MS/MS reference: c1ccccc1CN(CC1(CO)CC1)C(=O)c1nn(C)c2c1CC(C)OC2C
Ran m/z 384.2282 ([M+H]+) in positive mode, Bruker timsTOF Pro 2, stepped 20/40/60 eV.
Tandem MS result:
| Peak m/z | I(rel) |
| ---: | ---: |
| 91.055 | 64.2 |
| 149.072 | 60.8 |
| 193.098 | 100.0 |
| 257.165 | 7.7 |
| 276.172 | 8.6 |
| 300.172 | 20.3 |
| 366.219 | 53.0 |
| 384.229 | 15.6 |
Collision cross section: 196.3
